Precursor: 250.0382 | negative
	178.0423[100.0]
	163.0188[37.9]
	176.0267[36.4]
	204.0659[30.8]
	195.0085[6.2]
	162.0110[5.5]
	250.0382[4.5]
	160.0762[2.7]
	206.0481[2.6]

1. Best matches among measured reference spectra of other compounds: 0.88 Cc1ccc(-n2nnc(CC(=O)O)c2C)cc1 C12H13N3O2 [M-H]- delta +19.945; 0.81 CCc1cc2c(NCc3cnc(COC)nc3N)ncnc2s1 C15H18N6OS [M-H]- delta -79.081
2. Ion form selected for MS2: [M-H]-
3. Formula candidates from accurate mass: C6H11Cl2N7 (+0.7 ppm), C9H14FNO2S2 (+1.9 ppm), C10H10N3O3P (-2.0 ppm), C11H10ClN3O2 (-2.7 ppm); 11 CHNOPSFCl formulas within 5 ppm
4. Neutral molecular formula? C11H10ClN3O2
5. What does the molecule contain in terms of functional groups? carboxylic acid; benzene ring; aryl chloride
6. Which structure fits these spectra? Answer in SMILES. Cc1c(CC(=O)O)nnn1-c1cccc(Cl)c1
7. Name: 2-[1-(3-chlorophenyl)-5-methyl-1H-1,2,3-triazol-4-yl]acetic acid
8. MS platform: Orbitrap ID-X
9. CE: NCE 15%
